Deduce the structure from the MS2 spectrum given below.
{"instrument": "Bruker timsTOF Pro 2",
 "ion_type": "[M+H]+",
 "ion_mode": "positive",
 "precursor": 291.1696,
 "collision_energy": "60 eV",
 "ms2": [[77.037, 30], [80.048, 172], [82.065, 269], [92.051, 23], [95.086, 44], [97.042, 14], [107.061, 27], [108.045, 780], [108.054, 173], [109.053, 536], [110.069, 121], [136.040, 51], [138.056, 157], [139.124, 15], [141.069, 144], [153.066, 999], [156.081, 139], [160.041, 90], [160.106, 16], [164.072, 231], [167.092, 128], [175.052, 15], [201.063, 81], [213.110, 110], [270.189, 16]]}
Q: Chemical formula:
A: C16H22N2O3
Q: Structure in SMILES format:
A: Cn1cc(C(=O)NC2CCOC23CCCCC3)ccc1=O
